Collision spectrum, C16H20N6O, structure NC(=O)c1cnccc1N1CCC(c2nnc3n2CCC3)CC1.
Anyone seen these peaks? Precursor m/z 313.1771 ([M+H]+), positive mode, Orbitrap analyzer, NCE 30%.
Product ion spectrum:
strong (>30%): 187.087 [C11H11N2O+] 296.151 [C16H18N5O+]
medium (5-30%): 162.103 [C9H12N3+] 169.076 [C11H9N2+] 278.141 [C16H16N5+] 313.177 [C16H21N6O+]
weak (<5%): 110.071 [C5H8N3+]
